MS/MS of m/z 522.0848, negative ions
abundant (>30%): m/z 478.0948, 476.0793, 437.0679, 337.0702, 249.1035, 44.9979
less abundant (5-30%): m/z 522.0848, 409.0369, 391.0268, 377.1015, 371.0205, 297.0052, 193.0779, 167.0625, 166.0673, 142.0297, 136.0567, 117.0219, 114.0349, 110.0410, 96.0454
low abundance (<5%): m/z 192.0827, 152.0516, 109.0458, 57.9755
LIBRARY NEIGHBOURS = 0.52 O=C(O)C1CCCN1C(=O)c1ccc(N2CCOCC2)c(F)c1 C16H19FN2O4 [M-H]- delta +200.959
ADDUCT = [M+HCOO]-
FORMULA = C21H15F4N5O2S
NEUTRAL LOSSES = CH2O2 (formic acid from the adduct) to 476.0793
NAME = apalutamide
SMILES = CNC(=O)c1ccc(N2C(=S)N(c3cnc(C#N)c(C(F)(F)F)c3)C(=O)C23CCC3)cc1F
INSTRUMENT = Orbitrap ID-X, MSn scans merged into one pseudo-MS2
COLLISION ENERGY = stepped or merged NCE 15/20/40/60
